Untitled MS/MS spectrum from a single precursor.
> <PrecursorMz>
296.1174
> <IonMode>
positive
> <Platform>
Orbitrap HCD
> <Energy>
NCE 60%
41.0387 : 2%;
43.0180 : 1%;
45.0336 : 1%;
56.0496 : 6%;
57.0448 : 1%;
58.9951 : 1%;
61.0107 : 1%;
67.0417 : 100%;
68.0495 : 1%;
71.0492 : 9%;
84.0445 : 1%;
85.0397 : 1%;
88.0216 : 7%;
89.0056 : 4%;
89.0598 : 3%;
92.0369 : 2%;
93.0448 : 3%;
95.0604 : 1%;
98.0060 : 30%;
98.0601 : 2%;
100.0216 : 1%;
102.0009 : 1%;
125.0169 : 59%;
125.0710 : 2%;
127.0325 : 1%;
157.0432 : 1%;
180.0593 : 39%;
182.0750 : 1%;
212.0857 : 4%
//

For [M+H]+ the neutral molecule weighs 296.1174 - 1.0073 = 295.1101.
Searched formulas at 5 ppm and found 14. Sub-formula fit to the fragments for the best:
C12H17N5O2S -0.6 ppm, 100%
C11H19ClFN3O3 +0.8 ppm, 82%
C10H19FN3O4P +1.4 ppm, 84%
C7H18ClN9S +2.3 ppm, 77%
C9H18FN5O3S -4.5 ppm, 86%
Note: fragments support C12H17N5O2S best. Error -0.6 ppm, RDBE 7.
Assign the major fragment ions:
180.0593 C8H10N3S+, loss of C4H8N2O2
125.0169 C5H5N2S+, loss of C7H13N3O2
98.0060 C4H4NS+, loss of C8H14N4O2
71.0492 C4H7O+, loss of C8H11N5OS
67.0417 C4H5N+, loss of C8H13N4O2S
Likely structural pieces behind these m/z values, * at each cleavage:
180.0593 *C1CC(*)N(c2nc(CC)ns2)C1
71.0492 *CC(C*)OC
Answer: 2-[(2R,4S)-1-(3-ethyl-1,2,4-thiadiazol-5-yl)-4-methoxypyrrolidin-2-yl]-5-methyl-1,3,4-oxadiazole; C12H17N5O2S; CCc1nsc(N2CC(OC)CC2c2nnc(C)o2)n1
